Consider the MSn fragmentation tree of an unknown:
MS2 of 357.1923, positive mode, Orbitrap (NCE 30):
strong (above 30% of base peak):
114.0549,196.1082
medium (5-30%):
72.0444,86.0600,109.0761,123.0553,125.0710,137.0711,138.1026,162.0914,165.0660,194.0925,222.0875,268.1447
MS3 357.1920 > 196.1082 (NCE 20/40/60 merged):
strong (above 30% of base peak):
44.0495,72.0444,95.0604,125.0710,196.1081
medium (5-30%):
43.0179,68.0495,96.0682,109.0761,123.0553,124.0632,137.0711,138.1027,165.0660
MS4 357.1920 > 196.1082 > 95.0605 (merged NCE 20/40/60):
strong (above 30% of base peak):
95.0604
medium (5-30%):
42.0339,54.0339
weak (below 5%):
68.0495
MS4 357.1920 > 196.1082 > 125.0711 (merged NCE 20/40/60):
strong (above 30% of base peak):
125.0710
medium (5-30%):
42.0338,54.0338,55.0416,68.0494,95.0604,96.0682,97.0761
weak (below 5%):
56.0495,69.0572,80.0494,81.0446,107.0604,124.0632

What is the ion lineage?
C19H25N4O3+ -(C10H11NO)-> C9H14N3O2+ -(C4H7NO2)-> C5H7N2+
C19H25N4O3+ -(C10H11NO)-> C9H14N3O2+ -(C3H5NO)-> C6H9N2O+
What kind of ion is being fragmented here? [M+H]+. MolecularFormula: C19H24N4O3. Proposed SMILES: CCc1cc(NC(=O)C2OCC(=O)N(C)C2c2cnn(C)c2)ccc1C.
